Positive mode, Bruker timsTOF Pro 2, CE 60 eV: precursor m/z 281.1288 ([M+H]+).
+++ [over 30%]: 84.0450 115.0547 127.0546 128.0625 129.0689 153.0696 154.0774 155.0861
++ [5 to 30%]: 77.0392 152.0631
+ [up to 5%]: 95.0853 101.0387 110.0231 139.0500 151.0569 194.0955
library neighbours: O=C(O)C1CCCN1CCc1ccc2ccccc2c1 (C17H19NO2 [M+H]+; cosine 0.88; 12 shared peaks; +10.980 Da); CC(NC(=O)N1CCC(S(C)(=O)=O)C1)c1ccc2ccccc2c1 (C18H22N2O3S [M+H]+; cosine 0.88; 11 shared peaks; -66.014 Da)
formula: C17H16N2O2
fragments: 153.0696 C12H9+, 127.0546 C10H7+, 84.0450 C4H6NO+
diagnostic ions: 77.0392 = phenyl
groups: amide, benzene ring
smiles: Cc1ncoc1C(=O)NC(C)c1ccc2ccccc2c1
